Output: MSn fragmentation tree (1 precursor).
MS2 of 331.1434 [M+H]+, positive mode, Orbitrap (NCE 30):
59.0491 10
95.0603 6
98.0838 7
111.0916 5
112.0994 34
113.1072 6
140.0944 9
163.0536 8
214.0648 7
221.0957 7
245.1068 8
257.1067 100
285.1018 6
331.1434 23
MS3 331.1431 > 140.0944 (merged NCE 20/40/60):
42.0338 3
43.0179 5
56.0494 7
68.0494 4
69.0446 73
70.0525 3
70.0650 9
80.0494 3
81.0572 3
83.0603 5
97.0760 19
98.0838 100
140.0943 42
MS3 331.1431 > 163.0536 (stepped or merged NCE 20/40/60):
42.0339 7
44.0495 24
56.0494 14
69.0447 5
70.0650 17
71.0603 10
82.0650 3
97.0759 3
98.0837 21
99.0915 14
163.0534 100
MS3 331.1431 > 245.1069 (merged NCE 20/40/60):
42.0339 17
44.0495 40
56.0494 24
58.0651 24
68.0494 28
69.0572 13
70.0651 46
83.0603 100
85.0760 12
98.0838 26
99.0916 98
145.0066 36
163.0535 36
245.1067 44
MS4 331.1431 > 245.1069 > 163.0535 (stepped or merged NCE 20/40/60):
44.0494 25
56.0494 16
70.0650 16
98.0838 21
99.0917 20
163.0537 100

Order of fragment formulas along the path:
C13H23N4O4S+ -(C6H11N2O3S)-> C7H12N2O+
C13H23N4O4S+ -(C8H12N2O2)-> C5H11N2O2S+
C13H23N4O4S+ -(C4H6O2)-> C9H17N4O2S+ -(C4H6N2)-> C5H11N2O2S+
Empirical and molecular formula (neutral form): C13H22N4O4S. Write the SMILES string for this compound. CCOCC(=O)N1CCCN(S(=O)(=O)c2cnn(C)c2)CC1.
